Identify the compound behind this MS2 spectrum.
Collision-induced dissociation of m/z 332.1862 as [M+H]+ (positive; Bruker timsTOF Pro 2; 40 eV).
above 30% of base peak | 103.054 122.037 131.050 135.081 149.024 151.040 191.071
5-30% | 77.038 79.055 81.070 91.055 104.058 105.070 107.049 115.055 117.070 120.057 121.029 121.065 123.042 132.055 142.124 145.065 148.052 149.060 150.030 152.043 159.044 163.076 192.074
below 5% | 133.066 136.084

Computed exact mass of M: 331.1784. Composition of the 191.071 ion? C11H11O3+. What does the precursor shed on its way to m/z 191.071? C8H15NO. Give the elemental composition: C19H25NO4. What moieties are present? amide; methoxy; benzene ring; morpholine. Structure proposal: C=CCOc1ccc(C(=O)N2CCOC(C3CCC3)C2)cc1OC.
